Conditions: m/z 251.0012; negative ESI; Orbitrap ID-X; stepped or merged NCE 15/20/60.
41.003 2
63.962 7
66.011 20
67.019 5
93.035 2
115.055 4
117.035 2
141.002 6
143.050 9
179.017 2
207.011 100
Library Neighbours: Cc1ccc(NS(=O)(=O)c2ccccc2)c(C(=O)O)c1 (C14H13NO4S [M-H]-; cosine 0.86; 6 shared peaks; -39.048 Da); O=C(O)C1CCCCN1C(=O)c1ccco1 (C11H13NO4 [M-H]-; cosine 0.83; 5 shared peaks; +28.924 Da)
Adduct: [M-H]-
Formula: C11H8O5S
Smiles: O=C(O)c1ccoc1S(=O)(=O)c1ccccc1
